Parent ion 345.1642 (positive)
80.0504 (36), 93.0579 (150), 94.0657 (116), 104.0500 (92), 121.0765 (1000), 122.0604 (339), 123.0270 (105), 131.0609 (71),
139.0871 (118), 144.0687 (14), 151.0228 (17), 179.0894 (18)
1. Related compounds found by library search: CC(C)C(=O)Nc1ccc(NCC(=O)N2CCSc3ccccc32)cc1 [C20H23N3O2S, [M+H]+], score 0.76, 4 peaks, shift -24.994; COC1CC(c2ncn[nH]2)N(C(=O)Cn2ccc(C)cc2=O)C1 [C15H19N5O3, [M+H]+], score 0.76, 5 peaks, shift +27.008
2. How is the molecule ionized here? [M+H]+
3. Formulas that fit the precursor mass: C15H27ClF2O4 (+1.0 ppm), C19H21F5 (+1.7 ppm), C19H24N2O2S (+3.1 ppm), C10H21N10O2P (-5.0 ppm), C16H22F2N2O4 (+6.3 ppm); 62 CHNOPSFCl formulas within 10 ppm
4. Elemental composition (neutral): C19H24N2O2S
5. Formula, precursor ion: C19H25N2O2S+
6. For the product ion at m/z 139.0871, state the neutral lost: C12H14OS
7. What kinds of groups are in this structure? amide; alcohol; thioether; benzene ring; pyridine
8. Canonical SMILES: c1cc(SCC(=O)NC(CO)c2ccccn2)ccc1C(C)(C)C
9. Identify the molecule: 2-[(4-tert-butylphenyl)sulfanyl]-N-[2-hydroxy-1-(pyridin-2-yl)ethyl]acetamide
10. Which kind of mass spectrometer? Bruker timsTOF Pro 2
11. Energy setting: 40 eV
12. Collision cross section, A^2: 183.0
